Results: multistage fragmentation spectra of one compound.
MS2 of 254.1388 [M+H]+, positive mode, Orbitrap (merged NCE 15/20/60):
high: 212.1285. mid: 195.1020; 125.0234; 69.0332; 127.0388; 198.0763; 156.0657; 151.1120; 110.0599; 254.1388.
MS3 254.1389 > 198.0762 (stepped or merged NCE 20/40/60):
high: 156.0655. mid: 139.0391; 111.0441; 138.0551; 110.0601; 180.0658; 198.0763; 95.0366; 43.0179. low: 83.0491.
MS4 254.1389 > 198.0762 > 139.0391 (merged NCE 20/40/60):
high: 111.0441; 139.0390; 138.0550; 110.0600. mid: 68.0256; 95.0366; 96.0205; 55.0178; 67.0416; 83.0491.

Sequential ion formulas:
C13H20NO4+ -(C4H8)-> C9H12NO4+ -(C2H5NO)-> C7H7O3+
formula	C13H19NO4
np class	Polyketides / Cyclic polyketides
smiles	CCC(C)C(NC(C)=O)c1cc(OC)cc(=O)o1
name	Campyrone A
